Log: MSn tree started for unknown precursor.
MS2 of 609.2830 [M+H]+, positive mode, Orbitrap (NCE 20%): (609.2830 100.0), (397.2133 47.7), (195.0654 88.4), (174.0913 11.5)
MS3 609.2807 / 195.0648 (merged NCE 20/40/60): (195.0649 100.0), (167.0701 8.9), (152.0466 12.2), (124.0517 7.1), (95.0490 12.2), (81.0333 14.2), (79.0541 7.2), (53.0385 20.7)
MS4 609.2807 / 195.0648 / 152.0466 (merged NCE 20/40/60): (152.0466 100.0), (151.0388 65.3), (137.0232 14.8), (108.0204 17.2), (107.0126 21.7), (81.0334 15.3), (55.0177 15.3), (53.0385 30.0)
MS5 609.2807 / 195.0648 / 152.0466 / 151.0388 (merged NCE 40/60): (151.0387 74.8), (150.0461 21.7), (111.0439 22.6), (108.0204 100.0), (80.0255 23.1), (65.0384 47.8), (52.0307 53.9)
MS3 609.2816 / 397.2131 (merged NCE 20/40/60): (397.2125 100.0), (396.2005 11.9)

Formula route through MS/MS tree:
C33H41N2O9+, minus C23H30N2O5 gives C10H11O4+, minus C2H3O gives C8H8O3+, minus H gives C8H7O3+
C33H41N2O9+, minus C10H12O5 gives C23H29N2O4+
Elemental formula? C33H40N2O9. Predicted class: Yohimbine alkaloids. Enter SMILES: COC(=O)C1C2CC3c4[nH]c5cc(OC)ccc5c4CCN3CC2CC(OC(=O)c2cc(OC)c(OC)c(OC)c2)C1OC. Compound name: reserpine.
